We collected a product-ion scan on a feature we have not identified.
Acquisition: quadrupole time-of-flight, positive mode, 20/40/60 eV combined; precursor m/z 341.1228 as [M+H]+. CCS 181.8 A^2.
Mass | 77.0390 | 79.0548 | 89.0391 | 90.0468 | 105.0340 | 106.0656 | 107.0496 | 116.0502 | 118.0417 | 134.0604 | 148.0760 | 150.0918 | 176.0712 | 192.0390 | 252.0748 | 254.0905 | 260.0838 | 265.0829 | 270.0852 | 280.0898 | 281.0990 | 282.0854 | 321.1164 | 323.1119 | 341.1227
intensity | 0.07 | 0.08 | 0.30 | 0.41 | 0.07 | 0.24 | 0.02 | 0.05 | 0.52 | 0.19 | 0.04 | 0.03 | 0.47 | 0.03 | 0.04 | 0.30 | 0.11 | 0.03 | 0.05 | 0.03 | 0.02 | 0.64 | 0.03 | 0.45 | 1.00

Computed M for [M+H]+: 341.1228 - 1.0073 = 340.1155
formula_candidates=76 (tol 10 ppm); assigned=C15H15F3N4O2; error=+2.4 ppm; rdbe=9
Observed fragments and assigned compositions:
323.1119 C15H14F3N4O+, loss of water (H2O)
282.0854 C13H11F3N3O+, loss of C2H5NO
254.0905 C12H11F3N3+, loss of C3H5NO2
176.0712 C10H10NO2+, loss of C5H6F3N3
134.0604 C8H8NO+, loss of C7H8F3N3O
106.0656 C7H8N+, loss of C8H8F3N3O2
89.0391 C7H5+, loss of C8H11F3N4O2
79.0548 C6H7+, loss of C9H9F3N4O2
77.0390 C6H5+, loss of C9H11F3N4O2; phenyl
Output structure c1(C(=O)Nc2cc(C(F)(F)F)n(C)n2)ccc(CNC(C)=O)cc1, formula C15H15F3N4O2.
